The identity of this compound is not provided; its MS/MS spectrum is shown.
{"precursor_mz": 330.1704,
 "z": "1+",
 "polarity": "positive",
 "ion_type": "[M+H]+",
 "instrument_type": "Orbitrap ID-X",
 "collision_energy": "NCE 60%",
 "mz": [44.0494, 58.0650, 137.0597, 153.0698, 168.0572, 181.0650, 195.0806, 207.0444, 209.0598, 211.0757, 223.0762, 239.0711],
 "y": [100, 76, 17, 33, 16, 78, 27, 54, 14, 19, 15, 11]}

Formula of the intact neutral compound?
C19H23NO4
Class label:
Alkaloids and derivatives / Morphinans
Putative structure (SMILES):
COC1=CC2C3Cc4ccc(OC)c(O)c4C2(CCN3C)CC1=O
Structure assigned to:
Sinomenine
